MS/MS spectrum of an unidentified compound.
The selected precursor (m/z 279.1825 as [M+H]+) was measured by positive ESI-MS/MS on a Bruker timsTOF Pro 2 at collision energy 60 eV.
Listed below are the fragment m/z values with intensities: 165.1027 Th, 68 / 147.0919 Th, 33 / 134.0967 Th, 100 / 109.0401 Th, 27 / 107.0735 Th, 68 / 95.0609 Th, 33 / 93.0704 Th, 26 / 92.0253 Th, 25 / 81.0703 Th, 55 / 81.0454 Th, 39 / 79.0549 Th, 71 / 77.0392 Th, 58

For [M+H]+ the neutral molecule weighs 279.1825 - 1.0073 = 278.1752.
Searched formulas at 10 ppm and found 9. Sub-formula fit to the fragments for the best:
C11H23FN4O3 -0.7 ppm, 25%
C14H22N4O2 +3.4 ppm, 100%
C9H23ClN8 +6.5 ppm, 25%
C9H20F2N8 -9.6 ppm, 48%
Scoring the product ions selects C14H22N4O2 (mass error +3.4 ppm, RDBE 6).
Major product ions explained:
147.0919 C9H11N2+, loss of C5H12N2O2
109.0401 C5H5N2O+, loss of C9H18N2O
93.0704 C7H9+, loss of C7H14N4O2
81.0703 C6H9+, loss of C8H14N4O2
81.0454 C4H5N2+, loss of C10H18N2O2
79.0549 C6H7+, loss of C8H16N4O2
Suggested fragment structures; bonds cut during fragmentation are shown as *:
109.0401 *C(=O)c1cncc(*)n1
81.0703 *CC1CCCC1*
81.0454 *c1cncc(*)n1
79.0549 *CC1CCCC1*
Record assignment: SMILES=CN(C)C(=O)c1cncc(N(C)CC2CCCC2O)n1; formula=C14H22N4O2
The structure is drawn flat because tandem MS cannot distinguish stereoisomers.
